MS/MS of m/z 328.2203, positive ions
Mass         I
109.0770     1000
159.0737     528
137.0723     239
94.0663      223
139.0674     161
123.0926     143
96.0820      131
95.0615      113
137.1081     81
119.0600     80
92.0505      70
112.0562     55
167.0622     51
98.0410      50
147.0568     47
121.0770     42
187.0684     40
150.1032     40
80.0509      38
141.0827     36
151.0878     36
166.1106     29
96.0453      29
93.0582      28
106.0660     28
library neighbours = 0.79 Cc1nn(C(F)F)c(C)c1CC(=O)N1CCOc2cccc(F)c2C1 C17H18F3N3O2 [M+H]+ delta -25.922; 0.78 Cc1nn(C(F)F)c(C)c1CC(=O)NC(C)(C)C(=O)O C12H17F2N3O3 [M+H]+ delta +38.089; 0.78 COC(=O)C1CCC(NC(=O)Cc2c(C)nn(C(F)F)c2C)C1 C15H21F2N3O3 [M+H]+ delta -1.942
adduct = [M+H]+
formula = C17H27F2N3O
fragments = 159.0737 C7H9F2N2+, 137.0723 C7H9N2O+, 96.0820 C6H10N+
smiles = CCN(C(=O)Cc1c(C)nn(C(F)F)c1C)C1CCCCC1C
instrument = Bruker timsTOF Pro 2
collision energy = 60 eV
ccs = 179.1
